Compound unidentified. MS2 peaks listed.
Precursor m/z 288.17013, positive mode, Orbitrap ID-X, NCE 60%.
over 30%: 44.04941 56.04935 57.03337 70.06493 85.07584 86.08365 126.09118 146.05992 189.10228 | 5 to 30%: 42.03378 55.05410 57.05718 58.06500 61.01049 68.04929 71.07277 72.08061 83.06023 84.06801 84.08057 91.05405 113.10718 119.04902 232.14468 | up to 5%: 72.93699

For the [M+H]+ case the neutral comes to 288.17013 - 1.0073 = 287.1629 Da.
Only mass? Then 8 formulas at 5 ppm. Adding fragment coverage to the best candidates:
C16H21N3O2 -1.8 ppm, 98%
C7H23FN7O2P -2.2 ppm, 90%
C9H18FN9O +3.5 ppm, 81%
The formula C16H21N3O2 best accounts for the observed fragments, at -1.8 ppm and RDBE 8.
Observed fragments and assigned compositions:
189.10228 C11H13N2O+, loss of C5H9NO
86.08365 C4H10N2+, loss of C12H12NO2
85.07584 C4H9N2+, loss of C12H13NO2
70.06493 C4H8N+, loss of C12H14N2O2
57.03337 C3H5O+, loss of C13H17N3O
Interpreted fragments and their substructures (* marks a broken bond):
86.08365 *N1CCN(*)CC1
85.07584 *N1CCN(*)CC1
57.03337 *C(=O)CC
Spectrum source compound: N1(C(=O)CC)CCN(CCOc2ccccc2C#N)CC1, C16H21N3O2.
